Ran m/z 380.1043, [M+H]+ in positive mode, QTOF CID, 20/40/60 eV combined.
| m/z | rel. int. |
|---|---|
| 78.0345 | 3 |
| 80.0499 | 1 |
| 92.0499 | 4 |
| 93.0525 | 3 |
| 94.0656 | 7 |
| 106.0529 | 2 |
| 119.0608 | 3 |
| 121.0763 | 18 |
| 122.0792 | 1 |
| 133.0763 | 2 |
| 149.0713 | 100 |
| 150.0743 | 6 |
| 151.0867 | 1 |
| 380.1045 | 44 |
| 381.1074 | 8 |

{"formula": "C17H19Cl2N5O", "groups": "amide, aniline nitrogen, pyridine, piperazine, aryl chloride", "smiles": "CN(C)c1ccncc1C(=O)N1CCN(c2ncc(Cl)cc2Cl)CC1"}
